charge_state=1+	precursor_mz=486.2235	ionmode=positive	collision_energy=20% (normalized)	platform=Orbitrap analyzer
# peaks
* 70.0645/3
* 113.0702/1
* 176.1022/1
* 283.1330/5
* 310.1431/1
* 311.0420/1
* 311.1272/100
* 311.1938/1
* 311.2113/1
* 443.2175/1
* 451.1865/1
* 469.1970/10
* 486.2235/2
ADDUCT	[M+H]+
FORMULA	C25H31N3O7
SMILES	Cc1c(CC(=O)NC(CCCNC(N)=O)C(=O)O)c(=O)oc2c(C)c3occ(C(C)(C)C)c3cc12
NAME	EiM07-29236
